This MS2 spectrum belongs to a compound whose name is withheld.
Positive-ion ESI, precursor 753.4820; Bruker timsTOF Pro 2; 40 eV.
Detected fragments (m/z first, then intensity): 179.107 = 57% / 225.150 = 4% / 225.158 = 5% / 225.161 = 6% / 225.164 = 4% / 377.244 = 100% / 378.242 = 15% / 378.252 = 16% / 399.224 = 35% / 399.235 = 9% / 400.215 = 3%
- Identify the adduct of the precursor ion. [2M+H]+
- what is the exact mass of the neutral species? 376.2362
- Precursor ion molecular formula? C42H65N4O8+
- What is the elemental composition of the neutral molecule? C21H32N2O4
- Which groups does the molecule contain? amide; methoxy; tertiary amine; benzene ring; morpholine
- Structure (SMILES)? COc1cc(C)c(C(C)NC(=O)CN2CCOC3(CCCC3)C2)cc1OC
